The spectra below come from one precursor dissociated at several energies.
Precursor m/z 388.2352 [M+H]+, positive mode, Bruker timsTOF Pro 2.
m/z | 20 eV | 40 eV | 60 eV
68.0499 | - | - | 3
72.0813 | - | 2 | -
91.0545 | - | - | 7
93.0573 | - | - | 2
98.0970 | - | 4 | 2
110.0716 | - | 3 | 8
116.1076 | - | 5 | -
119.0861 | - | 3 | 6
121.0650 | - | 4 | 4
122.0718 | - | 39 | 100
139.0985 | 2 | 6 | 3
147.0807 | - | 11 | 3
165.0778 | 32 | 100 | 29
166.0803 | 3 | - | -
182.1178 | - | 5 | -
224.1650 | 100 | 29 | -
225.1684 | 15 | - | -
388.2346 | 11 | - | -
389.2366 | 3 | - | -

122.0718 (C6H8N3+) becomes the base peak at high energy, while 224.1650 (C13H22NO2+) holds that role at low energy.
What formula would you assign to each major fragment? 224.1650 C13H22NO2+; 165.0778 C7H9N4O+; 147.0807 C10H11O+; 122.0718 C6H8N3+. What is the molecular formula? C20H29N5O3. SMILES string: Cc1cccc(OCC(O)CN(C(=O)NCc2nnc3n2CCC3)C(C)C)c1.
